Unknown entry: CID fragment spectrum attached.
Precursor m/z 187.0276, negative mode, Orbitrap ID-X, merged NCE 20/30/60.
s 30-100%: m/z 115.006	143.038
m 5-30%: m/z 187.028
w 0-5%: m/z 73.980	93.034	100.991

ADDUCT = [M-H]-
NEUTRAL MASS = 188.0353
PRECURSOR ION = C7H8ClN2O2-
FORMULA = C7H9ClN2O2
GROUPS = carboxylic acid, pyrazole, aryl chloride
SMILES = Cc1c(Cl)cnn1C(C)C(=O)O
